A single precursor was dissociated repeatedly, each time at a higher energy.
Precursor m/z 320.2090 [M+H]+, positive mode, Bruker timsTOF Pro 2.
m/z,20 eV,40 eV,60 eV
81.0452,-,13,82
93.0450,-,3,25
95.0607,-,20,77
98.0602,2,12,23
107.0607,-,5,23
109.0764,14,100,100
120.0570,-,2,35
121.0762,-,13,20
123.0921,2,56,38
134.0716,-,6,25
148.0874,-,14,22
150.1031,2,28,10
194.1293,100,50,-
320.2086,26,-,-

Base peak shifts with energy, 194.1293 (C10H16N3O+) first, then 109.0764 (C6H9N2+) at the top of the ramp.
Which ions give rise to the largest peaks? 194.1293 C10H16N3O+, 150.1031 C8H12N3+, 148.0874 C8H10N3+, 134.0716 C7H8N3+, 123.0921 C7H11N2+, 121.0762 C7H9N2+, 120.0570 C6H6N3+, 109.0764 C6H9N2+
Which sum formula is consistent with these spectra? C16H25N5O2
SMILES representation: CCn1cc(C2CN(Cc3nc(CC(C)C)no3)CCO2)cn1
